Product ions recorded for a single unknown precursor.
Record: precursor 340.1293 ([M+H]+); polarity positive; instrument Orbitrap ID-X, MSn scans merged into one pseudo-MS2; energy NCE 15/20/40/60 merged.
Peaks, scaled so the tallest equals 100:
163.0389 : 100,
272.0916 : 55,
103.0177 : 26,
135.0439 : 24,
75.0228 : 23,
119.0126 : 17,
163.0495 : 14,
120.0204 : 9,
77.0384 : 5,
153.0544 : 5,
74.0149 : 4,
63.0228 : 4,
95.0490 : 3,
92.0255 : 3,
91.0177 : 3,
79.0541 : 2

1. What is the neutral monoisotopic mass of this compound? 339.1219
2. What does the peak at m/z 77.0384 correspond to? C6H5+
3. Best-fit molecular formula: C18H17N3O4
4. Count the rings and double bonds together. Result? 12
5. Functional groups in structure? ester, amide, methoxy, benzene ring, furan, pyrazole
6. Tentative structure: c1cnn(C(CNC(=O)c2ccc(C(=O)OC)cc2)c2ccco2)c1
